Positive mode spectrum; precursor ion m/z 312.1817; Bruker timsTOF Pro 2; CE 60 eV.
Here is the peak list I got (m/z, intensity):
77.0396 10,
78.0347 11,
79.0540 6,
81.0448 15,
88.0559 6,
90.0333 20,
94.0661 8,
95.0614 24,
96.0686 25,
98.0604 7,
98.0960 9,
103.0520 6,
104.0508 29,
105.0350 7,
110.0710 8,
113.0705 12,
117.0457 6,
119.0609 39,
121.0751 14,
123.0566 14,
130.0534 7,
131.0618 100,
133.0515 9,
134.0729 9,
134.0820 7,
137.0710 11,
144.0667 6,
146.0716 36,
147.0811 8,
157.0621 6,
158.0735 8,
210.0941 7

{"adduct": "[M+H]+", "formula": "C17H21N5O", "smiles": "c1(C2OCCCC2NCc2cccc3nccn23)nccn1C", "name": "(2S,3S)-N-({imidazo[1,2-a]pyridin-5-yl}methyl)-2-(1-methyl-1H-imidazol-2-yl)oxan-3-amine"}
